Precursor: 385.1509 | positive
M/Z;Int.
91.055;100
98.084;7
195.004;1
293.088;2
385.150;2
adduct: [M+H]+
neutral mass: 384.1432
formula: C17H22F2N4O2S
diagnostic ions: 91.055 = benzyl/tropylium
smiles: O=S(=O)(c1cnn(CC(F)F)c1)N1CCCN(Cc2ccccc2)CC1
name: 1-benzyl-4-{[1-(2,2-difluoroethyl)-1H-pyrazol-4-yl]sulfonyl}-1,4-diazepane
instrument: Bruker timsTOF Pro 2
collision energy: 40 eV
ccs: 186.0
